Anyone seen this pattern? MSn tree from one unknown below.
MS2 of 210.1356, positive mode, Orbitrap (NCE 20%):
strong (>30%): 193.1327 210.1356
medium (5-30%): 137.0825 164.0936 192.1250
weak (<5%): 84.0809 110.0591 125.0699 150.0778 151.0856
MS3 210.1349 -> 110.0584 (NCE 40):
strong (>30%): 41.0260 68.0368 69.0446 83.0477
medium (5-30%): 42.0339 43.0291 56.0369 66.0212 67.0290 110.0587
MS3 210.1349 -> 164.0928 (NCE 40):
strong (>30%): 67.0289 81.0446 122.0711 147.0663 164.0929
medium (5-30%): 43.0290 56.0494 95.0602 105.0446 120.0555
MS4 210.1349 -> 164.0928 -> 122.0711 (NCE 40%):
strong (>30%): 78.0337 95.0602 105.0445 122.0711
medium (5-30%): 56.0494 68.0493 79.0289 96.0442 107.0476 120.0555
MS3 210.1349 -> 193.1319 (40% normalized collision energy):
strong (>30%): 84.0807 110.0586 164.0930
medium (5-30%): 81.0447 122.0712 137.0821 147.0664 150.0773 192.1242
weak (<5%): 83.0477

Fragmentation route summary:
C9H16N5O+ -(C5H10NO)-> C4H6N4+
C9H16N5O+ -(C2H6O)-> C7H10N5+ -(CH2N2)-> C6H8N3+
C9H16N5O+ -(HO)-> C9H15N5+
- What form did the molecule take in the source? [M+H]+
- Deduce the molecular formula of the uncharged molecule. C9H15N5O
- Can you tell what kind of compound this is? Organic nitrogen compounds > Organonitrogen compounds > Amines
- Assigned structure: N=c1nc(N2CCCCC2)cc(N)n1O
- What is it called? minoxidil
